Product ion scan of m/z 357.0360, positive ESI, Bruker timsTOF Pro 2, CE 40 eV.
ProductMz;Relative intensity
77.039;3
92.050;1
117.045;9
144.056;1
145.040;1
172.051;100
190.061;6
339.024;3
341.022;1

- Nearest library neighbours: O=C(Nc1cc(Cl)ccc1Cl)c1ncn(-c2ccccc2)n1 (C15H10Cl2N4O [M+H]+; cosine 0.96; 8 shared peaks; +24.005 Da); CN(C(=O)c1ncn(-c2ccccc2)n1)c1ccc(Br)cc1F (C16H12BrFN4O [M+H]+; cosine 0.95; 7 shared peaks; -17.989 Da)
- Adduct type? [M+H]+
- Neutral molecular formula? C16H13BrN4O
- Which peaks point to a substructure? 77.039 = phenyl
- Tentative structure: Cc1ccc(NC(=O)c2ncn(-c3ccccc3)n2)c(Br)c1
